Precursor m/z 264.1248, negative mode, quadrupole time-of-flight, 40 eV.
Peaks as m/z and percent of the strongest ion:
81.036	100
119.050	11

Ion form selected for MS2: [M-H]-. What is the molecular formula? C14H19NO4. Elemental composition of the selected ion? C14H18NO4-. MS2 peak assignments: 119.050 C8H7O-, 81.036 C5H5O-. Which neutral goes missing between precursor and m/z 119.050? C6H11NO3. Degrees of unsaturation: 6. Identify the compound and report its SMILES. Cc1ccoc1C(=O)N1CCCCC1CCC(=O)O. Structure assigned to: 3-[1-(3-methylfuran-2-carbonyl)piperidin-2-yl]propanoic acid.
